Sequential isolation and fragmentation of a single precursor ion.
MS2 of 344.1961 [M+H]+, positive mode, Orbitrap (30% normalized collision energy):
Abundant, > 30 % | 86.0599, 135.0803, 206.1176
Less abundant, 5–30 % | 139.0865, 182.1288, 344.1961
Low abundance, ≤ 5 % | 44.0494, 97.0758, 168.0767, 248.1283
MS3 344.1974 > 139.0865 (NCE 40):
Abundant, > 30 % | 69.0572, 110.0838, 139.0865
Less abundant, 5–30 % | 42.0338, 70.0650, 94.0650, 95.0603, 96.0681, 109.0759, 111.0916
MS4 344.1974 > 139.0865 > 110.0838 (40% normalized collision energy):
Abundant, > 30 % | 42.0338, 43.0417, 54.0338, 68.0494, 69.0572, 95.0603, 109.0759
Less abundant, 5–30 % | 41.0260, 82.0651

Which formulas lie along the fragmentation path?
C19H26N3O3+ -(C12H15NO2)-> C7H11N2O+ -(CHO)-> C6H10N2+
1. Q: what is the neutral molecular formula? C19H25N3O3
2. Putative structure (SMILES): COc1cc(CC(=O)N2CCOCC2c2c(C)n[nH]c2C)ccc1C
